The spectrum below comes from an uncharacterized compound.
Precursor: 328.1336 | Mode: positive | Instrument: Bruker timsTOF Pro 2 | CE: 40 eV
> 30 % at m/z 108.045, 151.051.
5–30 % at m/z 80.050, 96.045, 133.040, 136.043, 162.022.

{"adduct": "[M+H]+", "formula": "C14H21N3O4S", "smiles": "N1(C(=O)NCc2ccc(OC(C)C)nc2)CCS(=O)(=O)CC1", "name": "1,1-dioxo-N-{[6-(propan-2-yloxy)pyridin-3-yl]methyl}-1lambda6-thiomorpholine-4-carboxamide"}
